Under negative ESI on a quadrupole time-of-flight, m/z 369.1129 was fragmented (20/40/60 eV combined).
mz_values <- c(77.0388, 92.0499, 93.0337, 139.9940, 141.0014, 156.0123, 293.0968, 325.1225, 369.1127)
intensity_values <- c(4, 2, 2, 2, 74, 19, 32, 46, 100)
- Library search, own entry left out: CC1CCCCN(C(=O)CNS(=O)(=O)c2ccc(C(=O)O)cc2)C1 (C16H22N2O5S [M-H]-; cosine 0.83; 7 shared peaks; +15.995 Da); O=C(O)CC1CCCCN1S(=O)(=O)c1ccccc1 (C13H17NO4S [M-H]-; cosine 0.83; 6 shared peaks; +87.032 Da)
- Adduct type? [M-H]-
- Based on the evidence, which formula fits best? C16H22N2O6S
- Annotate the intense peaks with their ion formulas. 325.1225 C15H21N2O4S-; 293.0968 C14H17N2O3S-; 156.0123 C6H6NO2S-; 141.0014 C6H5O2S-; 77.0388 C6H5-
- Structural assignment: COCC1CCCN(C(=O)CNS(=O)(=O)c2ccc(C(=O)O)cc2)C1
